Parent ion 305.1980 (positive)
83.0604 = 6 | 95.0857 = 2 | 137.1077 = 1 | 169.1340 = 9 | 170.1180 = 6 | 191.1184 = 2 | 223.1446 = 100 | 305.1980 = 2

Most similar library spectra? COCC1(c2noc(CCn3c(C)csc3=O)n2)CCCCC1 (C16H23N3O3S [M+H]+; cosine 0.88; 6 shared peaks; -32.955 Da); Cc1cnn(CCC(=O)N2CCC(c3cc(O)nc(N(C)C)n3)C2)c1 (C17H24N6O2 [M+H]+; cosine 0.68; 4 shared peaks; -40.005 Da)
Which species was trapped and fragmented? [M+H]+
Which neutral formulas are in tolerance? C9H24N10S (+0.4 ppm), C16H24N4O2 (+2.6 ppm), C15H29ClN2O2 (-3.4 ppm); 6 CHNOPSFCl formulas within 5 ppm
Assigned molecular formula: C16H24N4O2
Looking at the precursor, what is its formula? C16H25N4O2+
Fragment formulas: 223.1446 C12H19N2O2+, 169.1340 C9H17N2O+, 83.0604 C4H7N2+
Enter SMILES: COCC1(c2noc(CCn3cc(C)cn3)n2)CCCCC1
MS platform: Orbitrap ID-X
Collision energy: 15% (normalized)
